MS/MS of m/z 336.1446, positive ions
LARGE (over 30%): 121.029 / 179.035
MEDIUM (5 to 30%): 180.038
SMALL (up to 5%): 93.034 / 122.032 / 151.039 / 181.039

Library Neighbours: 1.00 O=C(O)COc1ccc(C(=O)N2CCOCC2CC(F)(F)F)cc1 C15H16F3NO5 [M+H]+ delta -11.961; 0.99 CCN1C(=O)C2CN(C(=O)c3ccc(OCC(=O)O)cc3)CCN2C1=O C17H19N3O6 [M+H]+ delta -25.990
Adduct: [M+H]+
Formula: C17H21NO6
Precursor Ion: C17H22NO6+
Fragments: 179.035 C9H7O4+, 121.029 C7H5O2+
Rdbe: 8
Smiles: O=C(O)COc1ccc(C(=O)N2CCOCC2C2CCCO2)cc1
Name: 2-{4-[3-(oxolan-2-yl)morpholine-4-carbonyl]phenoxy}acetic acid
Instrument: Bruker timsTOF Pro 2
Collision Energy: 40 eV
Ccs: 179.4
